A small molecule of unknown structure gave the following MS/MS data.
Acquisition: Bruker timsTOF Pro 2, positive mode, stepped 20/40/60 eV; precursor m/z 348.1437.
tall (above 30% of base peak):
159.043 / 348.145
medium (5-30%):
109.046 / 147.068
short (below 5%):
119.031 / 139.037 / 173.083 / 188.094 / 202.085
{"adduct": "[M+H]+", "formula": "C17H16F3N5", "smiles": "N#Cc1nccnc1N1CCN(Cc2ccc(C(F)(F)F)cc2)CC1", "name": "3-(4-{[4-(trifluoromethyl)phenyl]methyl}piperazin-1-yl)pyrazine-2-carbonitrile"}
